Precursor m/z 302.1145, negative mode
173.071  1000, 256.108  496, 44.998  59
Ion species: [M+HCOO]-
Formula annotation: C14H15N3O2
Exercise: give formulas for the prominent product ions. 256.108 C14H14N3O2-, 173.071 C10H9N2O-
Translate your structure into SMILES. c1(NC(=O)NC2CC2)ccc2ccc(=O)n(C)c2c1
MS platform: Orbitrap ID-X
Which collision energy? 20% (normalized)
